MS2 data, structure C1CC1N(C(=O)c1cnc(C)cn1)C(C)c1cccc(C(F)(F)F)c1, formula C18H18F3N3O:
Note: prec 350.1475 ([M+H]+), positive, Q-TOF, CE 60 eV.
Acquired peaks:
intense (above 30% of base peak): 95.0606 / 133.0462 | moderate (5-30%): 93.0454 / 94.0524 / 121.0762 / 133.0763 / 150.0657 / 153.0510
Collision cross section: 253.3
